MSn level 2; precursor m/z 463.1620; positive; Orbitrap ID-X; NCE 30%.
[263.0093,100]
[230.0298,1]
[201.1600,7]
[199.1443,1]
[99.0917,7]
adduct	[M+H]+
neutral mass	462.1544
formula	C24H28ClFN2O2S
fragments	263.0093 C14H9ClFS+; 201.1600 C10H21N2O2+; 99.0917 C5H11N2+
smiles	Fc1ccc2c(c1)Sc1ccc(Cl)cc1CC2N1CCN(CCC2OCCCO2)CC1
name	1-(2-Chloro-7-fluoro-10,11-dihydrodibenzo(b,f)thiepin-10-yl)-4-(2-(1,3-dioxan-2-yl)ethyl)piperazine
